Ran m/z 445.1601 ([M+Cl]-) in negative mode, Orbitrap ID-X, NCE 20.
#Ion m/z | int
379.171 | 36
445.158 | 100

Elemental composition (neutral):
C22H28F2O5
Interpreted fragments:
379.171 C21H25F2O4-
Assigned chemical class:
Lipids and lipid-like molecules > Steroids and steroid derivatives > Hydroxysteroids
Output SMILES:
CC1CC2C3CC(F)C4=CC(=O)C=CC4(C)C3(F)C(O)CC2(C)C1(O)C(=O)CO
